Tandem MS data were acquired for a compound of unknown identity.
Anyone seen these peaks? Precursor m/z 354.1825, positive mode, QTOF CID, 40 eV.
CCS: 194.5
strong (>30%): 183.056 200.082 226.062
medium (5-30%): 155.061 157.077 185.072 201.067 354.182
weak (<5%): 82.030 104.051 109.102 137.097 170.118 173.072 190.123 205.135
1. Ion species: [M+H]+
2. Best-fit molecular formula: C20H23N3O3
3. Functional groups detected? carboxylic acid, amide, benzene ring, pyrimidine
4. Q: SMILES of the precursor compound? O=C(NC1CCCCCCC1C(=O)O)c1cnc(-c2ccccc2)nc1
